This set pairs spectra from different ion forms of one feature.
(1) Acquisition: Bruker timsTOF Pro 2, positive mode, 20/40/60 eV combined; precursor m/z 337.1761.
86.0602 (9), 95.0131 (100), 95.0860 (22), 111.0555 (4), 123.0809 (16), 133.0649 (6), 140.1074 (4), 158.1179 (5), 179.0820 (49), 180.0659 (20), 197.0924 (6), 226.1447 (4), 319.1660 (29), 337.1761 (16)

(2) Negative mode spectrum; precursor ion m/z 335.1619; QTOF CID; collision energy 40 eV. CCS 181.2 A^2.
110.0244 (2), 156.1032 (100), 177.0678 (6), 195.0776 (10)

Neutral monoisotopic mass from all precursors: 336.1688 from 337.1761 as [M+H]+; 336.1692 from 335.1619 as [M-H]-.
Q: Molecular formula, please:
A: C17H24N2O5
Q: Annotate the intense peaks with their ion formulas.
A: from the [M+H]+ precursor, 319.1660 C17H23N2O4+, 180.0659 C9H10NO3+, 179.0820 C9H11N2O2+, 95.0860 C7H11+, 95.0131 C5H3O2+
Q: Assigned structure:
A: O=C(CCCNC(=O)c1ccco1)NC1CCCCCC1C(=O)O
Q: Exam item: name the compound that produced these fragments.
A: 2-{4-[(furan-2-yl)formamido]butanamido}cycloheptane-1-carboxylic acid
